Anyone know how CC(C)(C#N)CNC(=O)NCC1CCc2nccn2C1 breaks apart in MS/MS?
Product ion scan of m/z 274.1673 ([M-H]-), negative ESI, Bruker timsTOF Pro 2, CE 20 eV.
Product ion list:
Mass	int	label
148.0907	40
176.0824	75	C9H10N3O-
205.1097	1000	C10H13N4O-
247.1558	83	C13H19N4O-
274.1690	146	C14H20N5O-
